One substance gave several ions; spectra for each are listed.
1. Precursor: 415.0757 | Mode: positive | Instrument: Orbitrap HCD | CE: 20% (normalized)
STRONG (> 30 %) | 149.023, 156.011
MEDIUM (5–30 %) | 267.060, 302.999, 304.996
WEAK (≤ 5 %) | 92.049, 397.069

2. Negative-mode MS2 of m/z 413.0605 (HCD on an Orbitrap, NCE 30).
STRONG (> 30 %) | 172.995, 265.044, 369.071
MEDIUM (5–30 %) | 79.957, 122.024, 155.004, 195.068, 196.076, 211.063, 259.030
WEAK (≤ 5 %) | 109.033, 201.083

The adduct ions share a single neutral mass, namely 414.0684 from 415.0757 as [M+H]+, 414.0678 from 413.0605 as [M-H]-.
Which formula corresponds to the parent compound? C20H15FN2O5S
MS2 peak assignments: from the [M+H]+ precursor, 156.011 C6H6NO2S+; 149.023 C8H5O3+; 92.049 C6H6N+
Annotated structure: O=C(O)c1ccccc1C(=O)Nc1ccc(S(=O)(=O)Nc2ccc(F)cc2)cc1
Can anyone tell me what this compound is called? 2-({4-[(4-fluoroanilino)sulfonyl]anilino}carbonyl)benzoic acid
